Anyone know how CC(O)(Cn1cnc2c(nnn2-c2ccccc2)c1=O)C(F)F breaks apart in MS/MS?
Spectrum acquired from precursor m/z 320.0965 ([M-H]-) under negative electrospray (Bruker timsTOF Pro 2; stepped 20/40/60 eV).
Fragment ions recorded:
mz_array = [320.095,212.058,184.050,183.044,183.040,107.013,65.014]
intensity_array = [5,100,28,7,16,11,9]
Collision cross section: 181.7
